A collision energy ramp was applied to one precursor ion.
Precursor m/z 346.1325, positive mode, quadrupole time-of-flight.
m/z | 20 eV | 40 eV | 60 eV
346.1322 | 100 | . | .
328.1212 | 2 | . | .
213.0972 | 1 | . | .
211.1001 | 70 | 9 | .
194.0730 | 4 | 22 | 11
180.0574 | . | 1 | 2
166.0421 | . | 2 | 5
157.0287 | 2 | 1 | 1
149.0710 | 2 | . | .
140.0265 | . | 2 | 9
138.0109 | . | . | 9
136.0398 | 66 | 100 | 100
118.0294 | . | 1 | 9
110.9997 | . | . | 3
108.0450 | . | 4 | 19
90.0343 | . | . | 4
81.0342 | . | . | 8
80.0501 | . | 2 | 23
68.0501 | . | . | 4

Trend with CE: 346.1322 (C18H21ClN3O2+) dominant early, 136.0398 (C7H6NO2+) dominant late.
Adduct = [M+H]+
Fragments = 211.1001 C11H16ClN2+; 194.0730 C11H13ClN+; 136.0398 C7H6NO2+; 108.0450 C6H6NO+; 80.0501 C5H6N+
Formula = C18H20ClN3O2
Smiles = Cc1cc(=O)[nH]cc1C(=O)NCC1CCN(c2ccc(Cl)cc2)C1
